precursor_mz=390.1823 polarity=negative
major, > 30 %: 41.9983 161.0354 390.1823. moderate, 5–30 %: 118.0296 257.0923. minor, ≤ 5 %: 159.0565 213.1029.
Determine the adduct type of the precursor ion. [M-H]-. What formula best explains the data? C23H25N3O3. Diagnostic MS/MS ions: 41.9983 = cyanate. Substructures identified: ester; urea; benzene ring; indole. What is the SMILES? CCOC(=O)Cc1ccc(NC(=O)N2CCc3cn(C)c4cccc(c34)C2)cc1. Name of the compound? ETHYL 2-(4-{[(1-METHYL-1,3,4,6-TETRAHYDRO-5H-AZEPINO[5,4,3-CD]INDOL-5-YL)CARBONYL]AMINO}PHENYL)ACETATE. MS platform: Orbitrap ID-X, MSn scans merged into one pseudo-MS2. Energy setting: merged NCE 20/40/60.
